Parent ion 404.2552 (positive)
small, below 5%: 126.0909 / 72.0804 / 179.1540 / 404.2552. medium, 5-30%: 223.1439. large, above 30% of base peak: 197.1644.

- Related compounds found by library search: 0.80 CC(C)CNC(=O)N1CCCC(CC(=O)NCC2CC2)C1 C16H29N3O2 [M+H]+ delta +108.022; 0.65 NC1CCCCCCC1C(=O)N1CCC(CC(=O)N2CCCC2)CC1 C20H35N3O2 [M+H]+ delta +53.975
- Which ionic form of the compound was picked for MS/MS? [M+H]+
- Candidate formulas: C15H30F5N7 (-0.9 ppm), C22H33N3O4 (+2.0 ppm), C19H37ClF3NO2 (+3.6 ppm); 23 CHNOPSFCl formulas within 5 ppm
- Which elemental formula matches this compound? C22H33N3O4
- List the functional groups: ester; amide; piperidine; pyrrolidine
- SMILES: C1CN(C(=O)c2[nH]c(C)c(C(=O)OC(C)C)c2C)CCC1CC(=O)N1CCCC1
- Substance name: PROPAN-2-YL 2,4-DIMETHYL-5-{4-[2-OXO-2-(PYRROLIDIN-1-YL)ETHYL]PIPERIDINE-1-CARBONYL}-1H-PYRROLE-3-CARBOXYLATE
- Which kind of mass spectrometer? Orbitrap ID-X
- CE: 20% (normalized)
